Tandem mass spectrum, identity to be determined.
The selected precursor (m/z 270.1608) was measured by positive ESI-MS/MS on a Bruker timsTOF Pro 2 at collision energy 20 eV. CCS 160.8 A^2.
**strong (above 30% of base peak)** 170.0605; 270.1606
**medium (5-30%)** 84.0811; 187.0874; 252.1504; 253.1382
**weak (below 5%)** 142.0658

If [M+H]+ is correct, the neutral compound is 270.1608 - 1.0073 = 269.1535 Da.
Only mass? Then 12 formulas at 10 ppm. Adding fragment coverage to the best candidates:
C8H21ClFN7 +1.6 ppm, 89%
C16H19N3O +2.6 ppm, 96%
C8H23N5O3S +5.1 ppm, 84%
C9H16FN9 +8.4 ppm, 5%
C13H23N3OS -9.9 ppm, 8%
Evidence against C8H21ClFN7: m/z 252.1504 is matched only by C16H18N3+ from C16H19N3O.
Given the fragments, C16H19N3O is the most plausible formula (+2.6 ppm; RDBE 9).
Proposed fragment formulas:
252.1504 C16H18N3+, loss of water (H2O)
187.0874 C11H11N2O+, loss of C5H9N
170.0605 C11H8NO+, loss of C5H12N2
84.0811 C5H10N+, loss of C11H10N2O; tetrahydropyridinium (piperidine type)
Fragment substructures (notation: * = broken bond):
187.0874 *N(*)C(=O)c1cccc2ccc(C)nc12
170.0605 *C(=O)c1cccc2ccc(C)nc12
So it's Cc1ccc2cccc(C(=O)N3CCCC(N)C3)c2n1, which fits C16H19N3O.
